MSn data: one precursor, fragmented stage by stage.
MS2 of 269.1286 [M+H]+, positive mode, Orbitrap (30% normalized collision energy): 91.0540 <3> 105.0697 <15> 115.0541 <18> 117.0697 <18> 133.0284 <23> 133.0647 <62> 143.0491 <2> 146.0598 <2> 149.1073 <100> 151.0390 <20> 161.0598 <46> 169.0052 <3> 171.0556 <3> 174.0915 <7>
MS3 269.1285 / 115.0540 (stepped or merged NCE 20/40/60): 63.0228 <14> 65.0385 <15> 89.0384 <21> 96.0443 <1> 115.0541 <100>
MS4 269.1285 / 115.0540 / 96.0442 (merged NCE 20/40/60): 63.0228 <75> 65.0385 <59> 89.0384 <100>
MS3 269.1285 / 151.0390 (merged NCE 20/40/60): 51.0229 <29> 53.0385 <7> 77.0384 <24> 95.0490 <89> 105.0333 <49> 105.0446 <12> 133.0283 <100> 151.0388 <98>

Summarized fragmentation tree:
C16H17N2O2+, minus C7H10N2O2 gives C9H7+
FORMULA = C16H16N2O2
SMILES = C1CC1Oc1ccccc1C(=O)N(C)c1ccccn1
